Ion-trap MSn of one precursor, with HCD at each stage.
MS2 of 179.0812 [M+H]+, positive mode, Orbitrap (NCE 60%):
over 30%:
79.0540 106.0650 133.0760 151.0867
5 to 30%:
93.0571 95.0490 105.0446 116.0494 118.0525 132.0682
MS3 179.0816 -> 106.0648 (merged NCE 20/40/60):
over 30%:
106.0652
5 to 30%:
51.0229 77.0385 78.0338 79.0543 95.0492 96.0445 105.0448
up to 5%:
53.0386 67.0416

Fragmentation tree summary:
C9H11N2O2+ -(C2H3NO2)-> C7H8N+
Formula: C9H10N2O2
Smiles: O=C(O)c1ccc2c(n1)CCCN2
